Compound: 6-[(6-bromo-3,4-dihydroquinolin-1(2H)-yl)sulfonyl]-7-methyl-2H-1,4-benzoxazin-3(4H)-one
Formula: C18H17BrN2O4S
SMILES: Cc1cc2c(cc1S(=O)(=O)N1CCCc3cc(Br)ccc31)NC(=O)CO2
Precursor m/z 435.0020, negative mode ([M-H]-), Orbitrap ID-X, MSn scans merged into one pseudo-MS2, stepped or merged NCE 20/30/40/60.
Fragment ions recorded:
peakList <- data.frame(mz_values = c(64.0190, 120.0451, 122.0243, 123.0317, 132.0449, 134.0606, 150.0189, 161.0473, 162.0553, 225.0085, 226.0166, 434.9999),
  intensity_values = c(5, 100, 12, 5, 7, 8, 25, 65, 82, 11, 31, 17))
